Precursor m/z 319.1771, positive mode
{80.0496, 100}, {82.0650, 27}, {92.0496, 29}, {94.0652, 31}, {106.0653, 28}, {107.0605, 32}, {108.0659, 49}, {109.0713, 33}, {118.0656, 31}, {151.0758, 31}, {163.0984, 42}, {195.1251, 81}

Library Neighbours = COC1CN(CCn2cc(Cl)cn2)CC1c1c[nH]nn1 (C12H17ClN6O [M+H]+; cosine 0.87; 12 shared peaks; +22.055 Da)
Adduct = [M+H]+
Formula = C16H22N4O3
Precursor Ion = C16H23N4O3+
Fragments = 195.1251 C9H15N4O+, 163.0984 C8H11N4+, 80.0496 C5H6N+
Smiles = COc1cccc(OCCN2CC(OC)C(c3c[nH]nn3)C2)c1
Name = 4-[(3S,4S)-4-methoxy-1-[2-(3-methoxyphenoxy)ethyl]pyrrolidin-3-yl]-1H-1,2,3-triazole
Instrument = Bruker timsTOF Pro 2
Collision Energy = 40 eV
Ccs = 177.7
